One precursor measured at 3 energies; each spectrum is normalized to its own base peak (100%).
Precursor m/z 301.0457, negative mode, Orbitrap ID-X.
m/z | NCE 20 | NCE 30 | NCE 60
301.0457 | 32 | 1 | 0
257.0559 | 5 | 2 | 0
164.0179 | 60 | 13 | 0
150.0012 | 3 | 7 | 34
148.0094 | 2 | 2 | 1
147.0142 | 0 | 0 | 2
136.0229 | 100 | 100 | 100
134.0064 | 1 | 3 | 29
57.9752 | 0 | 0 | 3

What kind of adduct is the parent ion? [M-H]-
What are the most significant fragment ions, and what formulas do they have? 164.0179 C8H6NOS-, 136.0229 C7H6NS-, 134.0064 C7H4NS-
Deduce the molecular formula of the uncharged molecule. C15H11FN2O2S
Q: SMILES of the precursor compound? O=C(Cn1c(=O)sc2ccccc21)Nc1cccc(F)c1
Record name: N-(3-fluorophenyl)-2-(2-oxo-1,3-benzothiazol-3(2H)-yl)acetamide
